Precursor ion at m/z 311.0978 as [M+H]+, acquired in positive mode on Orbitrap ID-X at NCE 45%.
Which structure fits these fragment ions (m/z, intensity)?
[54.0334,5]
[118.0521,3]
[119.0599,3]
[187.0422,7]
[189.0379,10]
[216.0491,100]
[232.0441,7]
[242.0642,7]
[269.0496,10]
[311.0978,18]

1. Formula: C11H9F3N8
2. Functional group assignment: aniline nitrogen, trifluoromethyl
3. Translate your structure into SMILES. FC(F)(F)c1nnc2ccc(N3CC(n4nccn4)C3)nn12
